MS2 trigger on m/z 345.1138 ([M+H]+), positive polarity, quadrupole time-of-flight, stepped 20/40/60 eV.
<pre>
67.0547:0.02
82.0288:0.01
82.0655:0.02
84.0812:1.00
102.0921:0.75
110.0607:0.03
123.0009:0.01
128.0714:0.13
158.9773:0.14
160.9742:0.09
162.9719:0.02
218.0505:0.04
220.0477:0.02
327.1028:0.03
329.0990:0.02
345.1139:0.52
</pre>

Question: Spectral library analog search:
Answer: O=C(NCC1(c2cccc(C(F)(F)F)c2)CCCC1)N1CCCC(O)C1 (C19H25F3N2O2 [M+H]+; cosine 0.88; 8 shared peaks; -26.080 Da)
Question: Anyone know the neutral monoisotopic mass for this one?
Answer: 344.1058
Question: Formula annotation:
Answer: C16H22Cl2N2O2
Question: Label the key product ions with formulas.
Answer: 327.1028 C16H21Cl2N2O+, 218.0505 C10H14Cl2N+, 128.0714 C6H10NO2+, 110.0607 C6H8NO+, 102.0921 C5H12NO+, 84.0812 C5H10N+
Question: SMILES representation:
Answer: CC(C)(CNC(=O)N1CCCC(O)C1)c1ccc(Cl)c(Cl)c1
